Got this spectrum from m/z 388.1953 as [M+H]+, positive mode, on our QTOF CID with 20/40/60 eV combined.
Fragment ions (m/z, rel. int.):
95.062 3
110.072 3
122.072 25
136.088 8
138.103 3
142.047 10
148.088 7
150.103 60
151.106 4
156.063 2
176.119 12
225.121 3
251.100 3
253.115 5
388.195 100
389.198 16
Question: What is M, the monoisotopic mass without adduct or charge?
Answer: 387.1871
Question: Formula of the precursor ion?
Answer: C20H24F2N5O+
Question: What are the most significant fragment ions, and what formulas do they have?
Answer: 253.115 C13H15F2N2O+, 251.100 C13H13F2N2O+, 225.121 C12H15F2N2+, 142.047 C7H6F2N+
Question: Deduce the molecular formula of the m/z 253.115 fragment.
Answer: C13H15F2N2O+
Question: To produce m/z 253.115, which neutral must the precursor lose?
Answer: C7H9N3
Question: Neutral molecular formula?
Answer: C20H23F2N5O
Question: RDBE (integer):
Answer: 11
Question: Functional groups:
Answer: lactam, tertiary amine, aniline nitrogen, benzene ring, aryl fluoride
Question: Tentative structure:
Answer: Cc1ccc(N2CCCN(C3CCN(c4c(F)cccc4F)C3=O)CC2)nn1
